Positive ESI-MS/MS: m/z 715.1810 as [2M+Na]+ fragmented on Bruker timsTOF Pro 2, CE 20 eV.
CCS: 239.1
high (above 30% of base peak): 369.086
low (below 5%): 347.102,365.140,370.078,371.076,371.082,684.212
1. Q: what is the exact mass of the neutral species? 346.0963
2. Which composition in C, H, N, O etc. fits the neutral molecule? C15H17F3N2O2S
3. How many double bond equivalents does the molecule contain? 7
